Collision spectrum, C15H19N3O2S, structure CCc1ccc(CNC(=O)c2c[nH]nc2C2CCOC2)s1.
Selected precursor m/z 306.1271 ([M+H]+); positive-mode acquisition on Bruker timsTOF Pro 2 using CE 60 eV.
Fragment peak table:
77.039;6
79.055;9
81.045;4
81.070;10
85.011;4
91.055;86
92.050;14
97.011;49
109.011;7
110.019;72
119.061;14
125.042;100
Ion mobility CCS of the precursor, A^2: 175.2
